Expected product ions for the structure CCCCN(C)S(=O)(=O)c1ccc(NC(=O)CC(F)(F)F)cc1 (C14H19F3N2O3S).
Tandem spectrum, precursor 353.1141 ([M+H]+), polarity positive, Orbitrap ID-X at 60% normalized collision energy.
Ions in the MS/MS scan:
65.0382 (I=100)
108.0440 (I=24)
93.0331 (I=23)
44.0493 (I=19) [C2H6N+]
202.0475 (I=18) [C9H7F3NO+]
154.0459 (I=7) [C8H6F2N+]
86.0960 (I=6) [C5H12N+]
182.0413 (I=5) [C9H6F2NO+]
111.0050 (I=4) [C3H2F3O+]
57.0696 (I=3) [C4H9+]
88.1116 (I=3) [C5H14N+]
92.0491 (I=2) [C6H6N+]
